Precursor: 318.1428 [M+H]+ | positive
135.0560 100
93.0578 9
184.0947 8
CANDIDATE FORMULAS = C14H18F3N3O2 (+1.3 ppm), C12H23N5OS2 (+3.5 ppm), C20H16FN3 (+8.5 ppm); 38 CHNOPSFCl formulas within 10 ppm
FORMULA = C14H18F3N3O2
FRAGMENTS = 184.0947 C7H13F3NO+; 93.0578 C6H7N+
RDBE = 6
SMILES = O=C(NCc1cccnc1)N1CCC(C(O)C(F)(F)F)CC1
INSTRUMENT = Bruker timsTOF Pro 2
COLLISION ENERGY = 40 eV
CCS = 176.3
